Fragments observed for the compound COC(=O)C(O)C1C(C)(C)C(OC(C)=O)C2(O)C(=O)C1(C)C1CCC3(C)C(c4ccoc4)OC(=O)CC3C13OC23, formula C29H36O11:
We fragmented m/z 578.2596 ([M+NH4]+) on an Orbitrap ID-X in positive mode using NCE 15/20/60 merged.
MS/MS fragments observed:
67.054=344 C5H7+; 95.049=1000 C6H7O+; 155.070=903 C8H11O3+; 395.186=236 C24H27O5+; 405.162=216; 465.191=449 C27H29O7+; 483.202=579 C27H31O8+; 501.212=359 C27H33O9+
